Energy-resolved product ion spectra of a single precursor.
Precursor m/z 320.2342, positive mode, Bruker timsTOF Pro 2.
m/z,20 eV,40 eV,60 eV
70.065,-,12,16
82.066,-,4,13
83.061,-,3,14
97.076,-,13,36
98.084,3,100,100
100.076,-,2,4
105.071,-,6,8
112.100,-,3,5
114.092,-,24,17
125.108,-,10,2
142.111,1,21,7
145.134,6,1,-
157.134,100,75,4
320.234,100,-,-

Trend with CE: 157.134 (C8H17N2O+) dominant early, 98.084 (C5H10N2+) dominant late.
Q: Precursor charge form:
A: [M+H]+
Q: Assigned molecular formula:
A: C18H29N3O2
Q: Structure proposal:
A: N(C(=O)CCN1CCN(CCOC)CC1)C(C)c1ccccc1
